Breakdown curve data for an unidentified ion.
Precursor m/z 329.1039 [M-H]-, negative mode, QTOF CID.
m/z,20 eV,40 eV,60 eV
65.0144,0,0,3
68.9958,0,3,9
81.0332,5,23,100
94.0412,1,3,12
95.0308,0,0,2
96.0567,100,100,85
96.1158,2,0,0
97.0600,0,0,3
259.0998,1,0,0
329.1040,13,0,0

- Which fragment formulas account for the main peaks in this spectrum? 96.0567 C4H6N3-; 94.0412 C4H4N3-
- Based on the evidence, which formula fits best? C14H14F4N4O
- Write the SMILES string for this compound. Cn1nccc1NC(=O)NC(C)(c1ccc(F)cc1)C(F)(F)F
